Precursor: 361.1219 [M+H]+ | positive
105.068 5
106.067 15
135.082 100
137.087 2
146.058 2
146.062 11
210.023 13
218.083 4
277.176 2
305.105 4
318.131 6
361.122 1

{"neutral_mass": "360.1144", "formula": "C18H20N2O4S", "fragments": "210.023 C9H8NO3S+, 135.082 C9H11O+, 106.067 C7H8N+", "smiles": "COc1ccc(CCNS(=O)(=O)c2ccc3c(c2)CCC(=O)N3)cc1", "instrument": "Bruker timsTOF Pro 2", "collision_energy": "20 eV", "ccs": "269.3"}
